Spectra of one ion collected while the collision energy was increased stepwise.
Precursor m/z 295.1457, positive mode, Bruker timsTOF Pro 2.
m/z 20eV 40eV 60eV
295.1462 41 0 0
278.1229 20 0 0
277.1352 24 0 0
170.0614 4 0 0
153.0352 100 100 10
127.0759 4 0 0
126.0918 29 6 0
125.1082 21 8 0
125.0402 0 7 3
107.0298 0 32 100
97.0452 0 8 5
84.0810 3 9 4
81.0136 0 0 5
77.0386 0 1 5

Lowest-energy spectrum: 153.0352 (C8H6FO2+) on top. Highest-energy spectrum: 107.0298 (C7H4F+) on top.
{"adduct": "[M+H]+", "formula": "C15H19FN2O3", "smiles": "CC1(C)NC(=O)CCC1NC(=O)c1ccc(CO)c(F)c1", "name": "N-(2,2-dimethyl-6-oxopiperidin-3-yl)-3-fluoro-4-(hydroxymethyl)benzamide"}
